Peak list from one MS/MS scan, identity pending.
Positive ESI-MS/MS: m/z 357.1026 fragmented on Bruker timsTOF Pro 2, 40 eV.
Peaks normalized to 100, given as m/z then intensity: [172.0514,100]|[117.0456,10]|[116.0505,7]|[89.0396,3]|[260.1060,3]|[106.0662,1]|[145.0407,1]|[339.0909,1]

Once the [M+H]+ adduct is accounted for, M = 357.1026 - 1.0073 = 356.0953 Da.
114 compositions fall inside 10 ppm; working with C17H16N4O3S (+2.8 ppm; RDBE 12).
The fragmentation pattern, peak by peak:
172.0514 C9H6N3O+, loss of C8H11NO2S
116.0505 C8H6N+, loss of C9H11N3O3S
89.0396 C7H5+, loss of C10H12N4O3S
It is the C17H16N4O3S compound drawn as Cc1ccc(S(C)(=O)=O)cc1NC(=O)c1cnn(-c2ccccc2)n1.
